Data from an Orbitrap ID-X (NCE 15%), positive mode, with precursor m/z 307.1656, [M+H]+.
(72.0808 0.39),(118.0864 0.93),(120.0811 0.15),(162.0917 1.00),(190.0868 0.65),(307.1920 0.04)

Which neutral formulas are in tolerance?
C9H22N8O2S (-1.0 ppm), C16H22N2O4 (+1.2 ppm), C15H27ClO4 (-4.8 ppm); 12 CHNOPSFCl formulas within 5 ppm
Neutral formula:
C16H22N2O4
Is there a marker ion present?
120.0811 = phenylalanine immonium; 72.0808 = valine immonium
Class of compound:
Carboxylic acids and derivatives / Amino acids, peptides, and analogues
What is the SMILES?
CC(=O)NC(Cc1ccccc1)C(=O)NC(C(=O)O)C(C)C
Name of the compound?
acetyl-phenylalanylvaline
